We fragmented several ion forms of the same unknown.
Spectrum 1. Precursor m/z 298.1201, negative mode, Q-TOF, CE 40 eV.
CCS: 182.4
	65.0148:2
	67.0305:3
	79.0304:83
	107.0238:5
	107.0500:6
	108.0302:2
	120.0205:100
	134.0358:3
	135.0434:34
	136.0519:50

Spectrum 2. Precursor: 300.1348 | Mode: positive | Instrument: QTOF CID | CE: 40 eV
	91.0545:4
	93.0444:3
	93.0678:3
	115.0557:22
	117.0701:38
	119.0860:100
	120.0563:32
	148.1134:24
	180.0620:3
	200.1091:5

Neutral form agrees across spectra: 299.1274 from 298.1201 as [M-H]-, 299.1275 from 300.1348 as [M+H]+.
formula	C16H17N3O3
fragments	from the [M+H]+ precursor, 148.1134 C10H14N+, 120.0563 C6H6N3+, 119.0860 C9H11+, 117.0701 C9H9+, 115.0557 C9H7+
name	5-{[(2,5-dimethylphenyl)methyl](methyl)carbamoyl}pyrazine-2-carboxylic acid
smiles	Cc1ccc(C)c(CN(C)C(=O)c2cnc(C(=O)O)cn2)c1
